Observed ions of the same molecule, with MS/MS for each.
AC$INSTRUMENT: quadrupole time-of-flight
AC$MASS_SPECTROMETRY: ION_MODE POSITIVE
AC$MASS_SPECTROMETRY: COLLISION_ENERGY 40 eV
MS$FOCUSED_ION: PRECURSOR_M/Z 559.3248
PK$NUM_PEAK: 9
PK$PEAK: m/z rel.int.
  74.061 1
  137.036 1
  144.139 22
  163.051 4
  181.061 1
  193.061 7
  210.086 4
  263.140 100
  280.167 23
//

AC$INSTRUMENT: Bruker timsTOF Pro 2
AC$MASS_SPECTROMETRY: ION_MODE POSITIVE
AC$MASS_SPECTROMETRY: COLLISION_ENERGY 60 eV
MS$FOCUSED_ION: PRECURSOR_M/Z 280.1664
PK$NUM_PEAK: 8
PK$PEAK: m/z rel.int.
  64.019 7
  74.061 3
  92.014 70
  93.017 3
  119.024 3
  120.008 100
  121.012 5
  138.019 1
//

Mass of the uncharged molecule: 279.1588 from 559.3248 as [2M+H]+, 279.1591 from 280.1664 as [M+H]+.
Formula	C14H21N3O3
Fragments	from the [M+H]+ precursor, 120.008 C6H2NO2+; 92.014 C5H2NO+; 64.019 C4H2N+
Smiles	CC(C)(C)C1CN(C(=O)c2ccc(C(N)=O)[nH]2)CCO1
